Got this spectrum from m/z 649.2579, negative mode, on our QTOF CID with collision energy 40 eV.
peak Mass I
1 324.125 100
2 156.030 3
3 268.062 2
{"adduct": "[2M-H]-", "formula": "C16H20FNO5", "smiles": "CC(C)(C)OC(=O)C1(NC(=O)c2ccc(O)c(F)c2)CCOC1"}
